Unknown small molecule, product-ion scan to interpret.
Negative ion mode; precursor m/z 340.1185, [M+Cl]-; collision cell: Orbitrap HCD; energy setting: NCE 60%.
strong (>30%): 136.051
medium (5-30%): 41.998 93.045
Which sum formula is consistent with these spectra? C14H19N5O3
Structure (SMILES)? CCC(=O)N1CCC(NC(=O)Nc2ccc(C(N)=O)nc2)C1
